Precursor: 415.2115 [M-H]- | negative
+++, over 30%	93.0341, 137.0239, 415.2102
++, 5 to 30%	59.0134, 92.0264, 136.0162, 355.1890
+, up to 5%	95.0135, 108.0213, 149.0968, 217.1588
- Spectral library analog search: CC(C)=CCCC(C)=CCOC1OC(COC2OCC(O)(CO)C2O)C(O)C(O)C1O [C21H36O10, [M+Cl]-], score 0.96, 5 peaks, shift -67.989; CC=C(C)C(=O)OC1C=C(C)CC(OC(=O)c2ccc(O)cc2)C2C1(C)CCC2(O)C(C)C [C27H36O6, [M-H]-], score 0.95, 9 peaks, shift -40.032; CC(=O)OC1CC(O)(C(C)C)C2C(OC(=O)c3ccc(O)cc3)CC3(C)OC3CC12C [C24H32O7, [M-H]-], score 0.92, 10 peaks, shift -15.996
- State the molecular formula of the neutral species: C24H32O6
- Identify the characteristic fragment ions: 59.0134 = acetate or sugar cross-ring ion
- Which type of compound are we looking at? Sesquiterpenoids
- Putative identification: 8-Daucene-2,4,6-triol, O-(4-Hydroxybenzoyl), 2-Ac
- What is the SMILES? CC(=O)OC1CC(O)(C(C)C)C2C(OC(=O)c3ccc(O)cc3)CC(C)=CCC12C
- Where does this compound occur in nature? Ferula communis
- Instrument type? Orbitrap ID-X
- Which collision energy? NCE 20/45/60 merged
